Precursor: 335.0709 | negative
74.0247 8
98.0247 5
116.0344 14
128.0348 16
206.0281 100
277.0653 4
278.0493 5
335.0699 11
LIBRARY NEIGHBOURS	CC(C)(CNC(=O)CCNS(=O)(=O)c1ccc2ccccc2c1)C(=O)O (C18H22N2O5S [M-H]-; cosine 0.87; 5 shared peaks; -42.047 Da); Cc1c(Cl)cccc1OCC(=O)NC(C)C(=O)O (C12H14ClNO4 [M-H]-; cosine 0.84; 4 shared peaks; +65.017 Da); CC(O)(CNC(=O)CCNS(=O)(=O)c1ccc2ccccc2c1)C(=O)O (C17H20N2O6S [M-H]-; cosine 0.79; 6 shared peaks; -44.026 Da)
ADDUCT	[M-H]-
FORMULA	C15H16N2O5S
FRAGMENTS	278.0493 C13H12NO4S-; 206.0281 C10H8NO2S-; 128.0348 C5H6NO3-; 116.0344 C4H6NO3-; 98.0247 C4H4NO2-; 74.0247 C2H4NO2-
SMILES	c1c(S(=O)(=O)NCCC(=O)OCC(N)=O)ccc2ccccc12
INSTRUMENT	Bruker timsTOF Pro 2
COLLISION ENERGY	20 eV
CCS	233.4
